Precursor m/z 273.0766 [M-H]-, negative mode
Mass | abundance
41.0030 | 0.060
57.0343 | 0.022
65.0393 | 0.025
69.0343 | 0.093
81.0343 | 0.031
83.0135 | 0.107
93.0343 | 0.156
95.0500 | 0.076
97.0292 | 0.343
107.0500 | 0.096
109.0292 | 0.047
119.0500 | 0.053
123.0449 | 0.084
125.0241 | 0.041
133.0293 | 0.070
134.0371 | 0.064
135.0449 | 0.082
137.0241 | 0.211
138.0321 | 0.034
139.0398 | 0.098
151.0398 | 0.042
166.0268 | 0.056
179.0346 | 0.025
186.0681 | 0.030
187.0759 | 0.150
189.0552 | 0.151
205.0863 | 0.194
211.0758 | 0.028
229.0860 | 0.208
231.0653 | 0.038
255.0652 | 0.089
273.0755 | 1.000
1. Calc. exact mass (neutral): 274.0841
2. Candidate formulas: C15H14O5 (-0.9 ppm), C8H14N6O3S (-3.4 ppm), C10H14F4O4 (+3.8 ppm), C10H17F3O3S (-4.3 ppm), C9H20Cl2N2O3 (-4.5 ppm); 18 CHNOPSFCl formulas within 5 ppm
3. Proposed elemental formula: C15H14O5
4. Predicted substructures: phenol; alcohol; benzene ring
5. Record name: (+)-Afzelechin
6. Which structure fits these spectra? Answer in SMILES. Oc1ccc(C2Oc3cc(O)cc(O)c3CC2O)cc1
7. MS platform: Orbitrap ID-X
8. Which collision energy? merged NCE 20/30/60
